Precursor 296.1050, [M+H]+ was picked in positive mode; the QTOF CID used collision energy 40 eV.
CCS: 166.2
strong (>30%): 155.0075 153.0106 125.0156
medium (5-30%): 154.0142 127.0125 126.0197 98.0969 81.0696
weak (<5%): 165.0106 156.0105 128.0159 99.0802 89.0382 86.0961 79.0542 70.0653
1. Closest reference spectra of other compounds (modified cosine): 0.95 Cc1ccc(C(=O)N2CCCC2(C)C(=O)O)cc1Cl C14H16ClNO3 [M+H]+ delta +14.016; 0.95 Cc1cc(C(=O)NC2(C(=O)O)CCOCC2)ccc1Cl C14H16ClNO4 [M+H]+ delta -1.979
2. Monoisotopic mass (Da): 295.0975
3. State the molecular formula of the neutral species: C15H18ClNO3
4. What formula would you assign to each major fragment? 153.0106 C8H6ClO+; 125.0156 C7H6Cl+; 98.0969 C6H12N+
5. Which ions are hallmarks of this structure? 125.0156 = chlorobenzyl
6. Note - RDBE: 7
7. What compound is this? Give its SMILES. CCC1(CNC(=O)C2COc3ccc(Cl)cc32)COC1
